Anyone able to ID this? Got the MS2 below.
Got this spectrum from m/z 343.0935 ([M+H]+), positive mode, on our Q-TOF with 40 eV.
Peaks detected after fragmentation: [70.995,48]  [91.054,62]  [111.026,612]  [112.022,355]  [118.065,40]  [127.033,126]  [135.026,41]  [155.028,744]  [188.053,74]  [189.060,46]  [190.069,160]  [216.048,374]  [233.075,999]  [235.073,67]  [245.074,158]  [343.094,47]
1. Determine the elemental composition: C18H18N2OS2
2. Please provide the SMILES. Cc1ccsc1CNC(=O)c1sc(Cc2ccccc2)nc1C
3. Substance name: 2-benzyl-4-methyl-N-[(3-methylthiophen-2-yl)methyl]-1,3-thiazole-5-carboxamide
